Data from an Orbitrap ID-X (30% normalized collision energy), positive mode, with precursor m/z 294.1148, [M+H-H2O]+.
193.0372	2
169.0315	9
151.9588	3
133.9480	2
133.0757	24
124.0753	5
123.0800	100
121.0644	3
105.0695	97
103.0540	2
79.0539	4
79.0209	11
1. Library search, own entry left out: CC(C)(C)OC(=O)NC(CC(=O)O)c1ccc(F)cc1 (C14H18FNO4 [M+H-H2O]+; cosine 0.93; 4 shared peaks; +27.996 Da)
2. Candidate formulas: C16H14FN5O (-0.5 ppm), C8H18FN7O3S (+1.6 ppm), C15H21NO4S (-3.3 ppm), C11H14F5N5 (+3.7 ppm), C13H20F3NO2S (+4.5 ppm); 18 CHNOPSFCl formulas within 5 ppm
3. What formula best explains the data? C15H21NO4S
4. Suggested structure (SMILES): Cc1ccc(C)c(S(=O)(=O)N2CCCC2CCC(=O)O)c1
